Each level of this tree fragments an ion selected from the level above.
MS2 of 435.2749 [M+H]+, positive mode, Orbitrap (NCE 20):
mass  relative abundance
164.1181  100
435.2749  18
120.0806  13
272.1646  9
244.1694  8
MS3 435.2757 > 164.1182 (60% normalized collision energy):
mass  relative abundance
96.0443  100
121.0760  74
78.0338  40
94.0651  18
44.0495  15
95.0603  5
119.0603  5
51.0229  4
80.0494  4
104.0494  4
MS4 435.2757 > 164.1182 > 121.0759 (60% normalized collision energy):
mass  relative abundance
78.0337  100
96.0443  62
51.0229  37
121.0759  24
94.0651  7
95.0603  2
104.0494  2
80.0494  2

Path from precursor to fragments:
C26H35N4O2+ -(C17H21NO2)-> C9H14N3+ -(C2H5N)-> C7H9N2+
Identify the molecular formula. C26H34N4O2. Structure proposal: O=C(CC1CCCCC1)NC(Cc1ccccc1)C(=O)N1CCN(c2ccccn2)CC1. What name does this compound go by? 2-CYCLOHEXYL-N-{1-OXO-3-PHENYL-1-[4-(PYRIDIN-2-YL)PIPERAZIN-1-YL]PROPAN-2-YL}ACETAMIDE.
